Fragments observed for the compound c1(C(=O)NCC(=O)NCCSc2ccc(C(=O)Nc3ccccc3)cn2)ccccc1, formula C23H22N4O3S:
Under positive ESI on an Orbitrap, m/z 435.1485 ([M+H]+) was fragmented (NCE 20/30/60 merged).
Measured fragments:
435.1485: 139, 360.1012: 84, 274.1011: 368, 257.0742: 487, 205.0969: 660, 187.0863: 112, 105.0331: 1000, 95.0487: 45
